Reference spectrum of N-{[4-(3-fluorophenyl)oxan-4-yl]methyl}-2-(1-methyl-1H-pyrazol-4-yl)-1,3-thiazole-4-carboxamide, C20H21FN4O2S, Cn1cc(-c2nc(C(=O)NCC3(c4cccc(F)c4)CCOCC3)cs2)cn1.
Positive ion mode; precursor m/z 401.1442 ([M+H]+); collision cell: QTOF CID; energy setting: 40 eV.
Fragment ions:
+++, > 30 %: 192.023 | ++, 5–30 %: 109.045 [C7H6F+],147.061 [C10H8F+],120.056,164.028,194.020 | +, ≤ 5 %: 191.039,149.076 [C10H10F+],163.092 [C11H12F+],209.050,175.092 [C12H12F+],123.061 [C8H8F+]
